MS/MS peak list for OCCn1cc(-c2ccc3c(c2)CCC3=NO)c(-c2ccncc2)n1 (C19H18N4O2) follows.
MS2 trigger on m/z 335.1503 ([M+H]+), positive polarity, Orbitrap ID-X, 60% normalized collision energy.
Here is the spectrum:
245.1077, 2; 264.1136, 3; 265.1212, 59; 273.1141, 9; 287.1299, 4; 290.1174, 11; 297.1114, 11; 317.1401, 100; 318.1481, 9
